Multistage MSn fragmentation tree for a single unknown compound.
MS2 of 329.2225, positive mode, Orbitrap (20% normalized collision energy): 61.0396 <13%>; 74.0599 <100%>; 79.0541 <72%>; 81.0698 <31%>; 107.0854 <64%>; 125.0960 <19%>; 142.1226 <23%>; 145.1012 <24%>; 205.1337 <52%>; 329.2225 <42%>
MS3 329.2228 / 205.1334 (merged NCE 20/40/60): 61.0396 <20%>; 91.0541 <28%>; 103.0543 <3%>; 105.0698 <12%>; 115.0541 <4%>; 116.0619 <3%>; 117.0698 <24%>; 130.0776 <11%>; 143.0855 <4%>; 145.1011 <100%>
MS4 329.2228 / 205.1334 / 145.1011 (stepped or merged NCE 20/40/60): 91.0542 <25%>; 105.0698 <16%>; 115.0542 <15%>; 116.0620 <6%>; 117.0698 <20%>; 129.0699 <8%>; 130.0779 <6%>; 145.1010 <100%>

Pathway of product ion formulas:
C20H29N2O2+, minus C8H12O gives C12H17N2O+, minus CH4N2O gives C11H13+
- PRECURSOR_TYPE: [M+H]+
- Neutral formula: C20H28N2O2
- Structural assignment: CC1(C)CC(NC(=O)NC2CCOC(C3CC3)C2)c2ccccc21
- Identify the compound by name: 1-(2-cyclopropyloxan-4-yl)-3-(3,3-dimethyl-2,3-dihydro-1H-inden-1-yl)urea
